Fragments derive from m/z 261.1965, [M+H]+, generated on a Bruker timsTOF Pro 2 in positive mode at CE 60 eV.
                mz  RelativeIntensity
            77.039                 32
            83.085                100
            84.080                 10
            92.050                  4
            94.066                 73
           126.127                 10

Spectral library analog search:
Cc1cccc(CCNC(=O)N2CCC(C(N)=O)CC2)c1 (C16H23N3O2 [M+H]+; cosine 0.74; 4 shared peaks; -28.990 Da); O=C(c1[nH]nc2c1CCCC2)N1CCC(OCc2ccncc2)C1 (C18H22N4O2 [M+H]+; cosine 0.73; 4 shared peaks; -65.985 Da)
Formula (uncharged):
C16H24N2O
Assign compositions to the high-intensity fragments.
94.066 C6H8N+, 83.085 C6H11+, 77.039 C6H5+
Q: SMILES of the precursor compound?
CN(CCC(=O)Nc1ccccc1)C1CCCCC1
Identify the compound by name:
3-[cyclohexyl(methyl)amino]-N-phenylpropanamide
